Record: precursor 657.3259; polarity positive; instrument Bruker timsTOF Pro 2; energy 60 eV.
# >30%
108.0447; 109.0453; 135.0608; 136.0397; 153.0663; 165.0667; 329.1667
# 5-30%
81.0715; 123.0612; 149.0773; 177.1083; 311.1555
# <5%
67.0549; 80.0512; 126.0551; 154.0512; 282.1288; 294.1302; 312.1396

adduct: [2M+H]+
neutral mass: 328.1587
formula: C19H21FN2O2
fragments: 311.1555 C19H20FN2O+, 153.0663 C7H9N2O2+, 136.0397 C7H6NO2+, 135.0608 C9H8F+, 109.0453 C7H6F+, 108.0447 C6H6NO+, 81.0715 C6H9+
smiles: Cc1cc(O)nc(C(=O)N2CCCC2(C)Cc2cccc(F)c2)c1
name: 6-{2-[(3-fluorophenyl)methyl]-2-methylpyrrolidine-1-carbonyl}-4-methylpyridin-2-ol
